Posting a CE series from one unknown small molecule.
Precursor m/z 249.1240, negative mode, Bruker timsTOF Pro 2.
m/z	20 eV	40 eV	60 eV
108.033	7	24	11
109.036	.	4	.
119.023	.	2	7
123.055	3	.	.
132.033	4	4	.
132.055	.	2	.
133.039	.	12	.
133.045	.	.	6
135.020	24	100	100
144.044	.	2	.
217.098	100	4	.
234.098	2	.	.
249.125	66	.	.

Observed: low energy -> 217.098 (C12H13N2O2-) base peak; high energy -> 135.020 (C6H3N2O2-) base peak.
Q: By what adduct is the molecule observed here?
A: [M-H]-
Q: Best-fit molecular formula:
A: C13H18N2O3
Q: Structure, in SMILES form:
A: c1(NC(=O)CCC2CCOC2)cnccc1OC
